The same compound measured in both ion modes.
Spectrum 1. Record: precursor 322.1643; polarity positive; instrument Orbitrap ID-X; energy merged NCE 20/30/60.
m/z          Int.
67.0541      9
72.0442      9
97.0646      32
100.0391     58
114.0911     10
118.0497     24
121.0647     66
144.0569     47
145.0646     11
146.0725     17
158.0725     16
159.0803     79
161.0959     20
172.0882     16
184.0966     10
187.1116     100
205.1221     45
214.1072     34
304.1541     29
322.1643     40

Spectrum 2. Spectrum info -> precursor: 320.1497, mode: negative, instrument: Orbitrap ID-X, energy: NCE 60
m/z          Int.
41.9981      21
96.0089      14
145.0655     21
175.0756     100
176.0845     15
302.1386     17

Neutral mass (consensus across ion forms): 321.1570 from 322.1643 as [M+H]+; 321.1570 from 320.1497 as [M-H]-
{"formula": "C17H23NO5", "fragments": "from the [M+H]+ precursor, 187.1116 C13H15O+, 159.0803 C11H11O+, 144.0569 C10H8O+, 121.0647 C8H9O+, 100.0391 C4H6NO2+", "smiles": "COc1ccc(C2(CNC(=O)CCC(=O)O)CCOCC2)cc1"}
